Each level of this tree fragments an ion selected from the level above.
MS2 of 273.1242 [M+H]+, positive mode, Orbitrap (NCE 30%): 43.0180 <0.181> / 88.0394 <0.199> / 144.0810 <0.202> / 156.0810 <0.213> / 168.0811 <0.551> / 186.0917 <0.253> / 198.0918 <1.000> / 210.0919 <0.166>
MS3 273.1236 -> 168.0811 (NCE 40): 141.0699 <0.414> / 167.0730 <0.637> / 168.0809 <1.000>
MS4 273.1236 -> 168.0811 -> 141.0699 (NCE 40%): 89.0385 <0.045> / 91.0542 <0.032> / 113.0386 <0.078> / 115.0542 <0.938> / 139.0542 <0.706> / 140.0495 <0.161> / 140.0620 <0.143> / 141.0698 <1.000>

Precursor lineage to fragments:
C15H17N2O3+ -(C3H7NO3)-> C12H10N+ -(CHN)-> C11H9+
Formula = C15H16N2O3
Name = L-ANAP
Smiles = CC(=O)c1ccc2cc(NCC(N)C(=O)O)ccc2c1
